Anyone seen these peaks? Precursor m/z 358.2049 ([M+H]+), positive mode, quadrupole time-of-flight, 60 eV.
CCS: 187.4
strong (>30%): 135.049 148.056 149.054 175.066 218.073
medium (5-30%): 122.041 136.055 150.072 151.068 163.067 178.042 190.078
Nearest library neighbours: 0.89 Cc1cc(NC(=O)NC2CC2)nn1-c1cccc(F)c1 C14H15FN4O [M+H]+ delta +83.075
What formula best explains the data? C19H24FN5O
Q: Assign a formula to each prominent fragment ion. 218.073 C11H9FN3O+, 190.078 C10H9FN3+, 175.066 C10H8FN2+, 163.067 C9H8FN2+
Canonical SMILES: Cc1cc(NC(=O)N2CCN(CC3CC3)CC2)nn1-c1cccc(F)c1
